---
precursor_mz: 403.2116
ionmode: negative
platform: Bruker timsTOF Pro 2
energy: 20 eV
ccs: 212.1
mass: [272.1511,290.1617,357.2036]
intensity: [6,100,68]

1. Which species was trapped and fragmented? [M+HCOO]-
2. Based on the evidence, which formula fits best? C18H26N6O2
3. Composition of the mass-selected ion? C19H27N6O4-
4. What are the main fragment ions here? 357.2036 C18H25N6O2-, 290.1617 C14H20N5O2-, 272.1511 C14H18N5O-
5. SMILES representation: CN(C)c1cc(N2CC(O)CC2CNC(=O)CCn2cccc2)ncn1
